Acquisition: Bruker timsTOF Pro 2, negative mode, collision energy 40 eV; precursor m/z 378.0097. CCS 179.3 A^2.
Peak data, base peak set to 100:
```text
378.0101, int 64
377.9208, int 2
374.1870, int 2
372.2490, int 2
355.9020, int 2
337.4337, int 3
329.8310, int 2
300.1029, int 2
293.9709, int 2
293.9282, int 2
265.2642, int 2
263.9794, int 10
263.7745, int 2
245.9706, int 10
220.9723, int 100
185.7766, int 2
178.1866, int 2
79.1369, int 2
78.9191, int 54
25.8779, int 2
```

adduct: [M-H]-
formula: C15H14BrN3O4
smiles: O=C(O)C1CN(C(=O)c2cn(-c3ccc(Br)cc3)cn2)CCO1
